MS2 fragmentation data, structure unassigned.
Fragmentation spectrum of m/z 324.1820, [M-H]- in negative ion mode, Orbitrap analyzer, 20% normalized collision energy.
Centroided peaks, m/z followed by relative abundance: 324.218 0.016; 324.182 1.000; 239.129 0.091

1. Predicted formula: C18H23N5O
2. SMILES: CCCNC(=O)c1c(N)n(CC(C)C)c2nc3ccccc3nc12
